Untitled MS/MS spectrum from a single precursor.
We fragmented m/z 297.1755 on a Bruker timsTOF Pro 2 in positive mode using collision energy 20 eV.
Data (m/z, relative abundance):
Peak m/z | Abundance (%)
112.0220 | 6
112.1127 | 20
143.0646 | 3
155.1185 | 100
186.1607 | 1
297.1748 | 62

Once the [M+H]+ adduct is accounted for, M = 297.1755 - 1.0073 = 296.1682 Da.
Formula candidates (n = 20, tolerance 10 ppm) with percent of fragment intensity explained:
C11H25FN4O2S 0.0 ppm, 95%
C12H29N2O2PS -1.7 ppm, 94%
C14H24N4OS +3.9 ppm, 100%
Consensus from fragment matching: C14H24N4OS (+3.9 ppm error, RDBE 5).
Fragment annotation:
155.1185 C8H15N2O+, loss of C6H10N2S
112.1127 C7H14N+, loss of C7H11N3OS
112.0220 C5H6NS+, loss of C9H19N3O
Correct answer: c1(CN(C)C(=O)NC2CCCN(CC)C2)cnc(C)s1 with formula C14H24N4OS
